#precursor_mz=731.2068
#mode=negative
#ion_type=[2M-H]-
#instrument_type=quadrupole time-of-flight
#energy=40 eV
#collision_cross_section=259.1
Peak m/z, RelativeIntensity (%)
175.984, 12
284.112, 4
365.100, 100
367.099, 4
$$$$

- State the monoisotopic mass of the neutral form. 366.1072
- Which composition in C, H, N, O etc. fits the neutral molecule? C17H22N2O3S2
- Rings/DBs: 8
- Compound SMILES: c1(C(CCC)C(=O)NCCc2ccc(S(N)(=O)=O)s2)ccccc1
